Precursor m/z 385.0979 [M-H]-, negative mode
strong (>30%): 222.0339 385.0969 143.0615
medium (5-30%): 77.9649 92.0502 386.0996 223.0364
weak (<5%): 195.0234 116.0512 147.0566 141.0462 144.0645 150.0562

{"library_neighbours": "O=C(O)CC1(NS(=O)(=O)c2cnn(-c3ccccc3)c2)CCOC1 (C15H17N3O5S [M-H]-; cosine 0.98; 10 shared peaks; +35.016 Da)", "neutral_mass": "386.1049", "candidate_formulas": "C18H18N4O4S (+0.8 ppm), C10H19F5N4O4S (+1.2 ppm), C13H21F3N4O2S2 (-1.6 ppm), C12H23N2O10P (-10.0 ppm); 162 CHNOPSFCl formulas within 10 ppm", "formula": "C18H18N4O4S", "fragments": "222.0339 C9H8N3O2S-, 195.0234 C8H7N2O2S-, 143.0615 C9H7N2-, 116.0512 C8H6N-, 92.0502 C6H6N-, 77.9649 NO2S-", "groups": "carboxylic acid; sulfonamide; benzene ring; pyridine; pyrazole", "smiles": "O=C(O)C(CNS(=O)(=O)c1cnn(-c2ccccc2)c1)Cc1ccccn1", "name": "3-(1-phenyl-1H-pyrazole-4-sulfonamido)-2-[(pyridin-2-yl)methyl]propanoic acid", "instrument": "Bruker timsTOF Pro 2", "collision_energy": "20/40/60 eV combined", "ccs": "187.5"}
